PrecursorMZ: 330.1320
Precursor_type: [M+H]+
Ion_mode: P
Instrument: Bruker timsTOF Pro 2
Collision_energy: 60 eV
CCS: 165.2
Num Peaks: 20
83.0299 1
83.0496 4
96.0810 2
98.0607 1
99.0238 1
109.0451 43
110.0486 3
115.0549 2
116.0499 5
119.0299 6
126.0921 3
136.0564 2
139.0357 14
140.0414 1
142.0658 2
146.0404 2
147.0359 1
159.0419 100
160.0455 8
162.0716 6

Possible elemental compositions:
C9H18F3N7OS (+0.5 ppm), C16H18F3NO3 (+2.6 ppm), C12H17F2N7S (+4.0 ppm), C19H17F2NO2 (+6.0 ppm); 51 CHNOPSFCl formulas within 10 ppm
MolecularFormula:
C16H18F3NO3
Peak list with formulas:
159.0419 C8H6F3+, 139.0357 C8H5F2+, 116.0499 C8H6N+, 109.0451 C7H6F+, 83.0496 C5H7O+
Any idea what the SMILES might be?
O=C(Cc1ccccc1C(F)(F)F)N1CCOCC12CCOC2
